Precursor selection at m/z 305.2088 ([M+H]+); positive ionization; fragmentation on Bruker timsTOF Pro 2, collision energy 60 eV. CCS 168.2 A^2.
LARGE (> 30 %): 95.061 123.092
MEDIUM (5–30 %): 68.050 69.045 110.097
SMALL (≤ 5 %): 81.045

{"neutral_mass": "304.2012", "precursor_ion": "C15H25N6O+", "fragments": "123.092 C7H11N2+; 110.097 C7H12N+; 95.061 C5H7N2+; 69.045 C3H5N2+; 68.050 C4H6N+", "formula": "C15H24N6O", "rdbe": "7", "groups": "alcohol, tertiary amine, piperidine, pyrazole", "smiles": "n1(CC)cc(CCN2CCCC(O)(Cn3ccnn3)C2)cn1", "name": "1-[2-(1-ethyl-1H-pyrazol-4-yl)ethyl]-3-[(1H-1,2,3-triazol-1-yl)methyl]piperidin-3-ol"}
